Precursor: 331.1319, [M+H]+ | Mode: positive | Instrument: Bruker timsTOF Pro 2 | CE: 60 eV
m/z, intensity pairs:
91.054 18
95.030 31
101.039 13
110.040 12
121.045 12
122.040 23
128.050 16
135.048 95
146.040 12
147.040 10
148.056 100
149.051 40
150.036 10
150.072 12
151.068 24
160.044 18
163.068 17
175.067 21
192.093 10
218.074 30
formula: C15H15FN6O2
groups: urea, benzene ring, pyrazole, aryl fluoride
smiles: Cc1nc(CNC(=O)Nc2cc(C)n(-c3cccc(F)c3)n2)no1
name: 3-[1-(3-fluorophenyl)-5-methyl-1H-pyrazol-3-yl]-1-[(5-methyl-1,2,4-oxadiazol-3-yl)methyl]urea
